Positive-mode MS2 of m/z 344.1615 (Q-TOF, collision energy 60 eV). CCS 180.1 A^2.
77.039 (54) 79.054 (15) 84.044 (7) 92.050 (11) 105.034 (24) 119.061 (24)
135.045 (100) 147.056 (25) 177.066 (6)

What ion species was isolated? [M+H]+
Which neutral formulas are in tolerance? C18H21N3O4 (+3.0 ppm), C12H30N3O2PS2 (+7.3 ppm), C15H31ClFNS2 (-8.2 ppm); 50 CHNOPSFCl formulas within 10 ppm
Which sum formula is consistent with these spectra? C18H21N3O4
Major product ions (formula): 147.056 C8H7N2O+, 135.045 C8H7O2+, 77.039 C6H5+
Structural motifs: lactam; benzene ring
In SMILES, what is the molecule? CC(C)CN1CC(c2nc(Cc3ccc4c(c3)OCO4)no2)CC1=O
Common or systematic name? 4-{3-[(1,3-dioxaindan-5-yl)methyl]-1,2,4-oxadiazol-5-yl}-1-(2-methylpropyl)pyrrolidin-2-one
